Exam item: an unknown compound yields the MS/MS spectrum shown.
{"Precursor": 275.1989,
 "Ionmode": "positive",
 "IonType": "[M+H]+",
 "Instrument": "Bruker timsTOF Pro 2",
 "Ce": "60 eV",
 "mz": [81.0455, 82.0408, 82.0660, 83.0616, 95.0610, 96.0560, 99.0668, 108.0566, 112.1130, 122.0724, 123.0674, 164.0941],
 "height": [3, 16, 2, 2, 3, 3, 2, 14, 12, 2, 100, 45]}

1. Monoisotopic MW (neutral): 274.1906
2. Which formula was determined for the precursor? C14H23N6+
3. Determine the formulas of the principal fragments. 164.0941 C7H10N5+; 112.1130 C7H14N+
4. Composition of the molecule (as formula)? C14H22N6
5. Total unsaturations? 7
6. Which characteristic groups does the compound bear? secondary amine; aniline nitrogen; piperidine; pyrimidine
7. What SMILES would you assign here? Cc1cc(NC(C)C2CCNCC2)n2nc(C)nc2n1
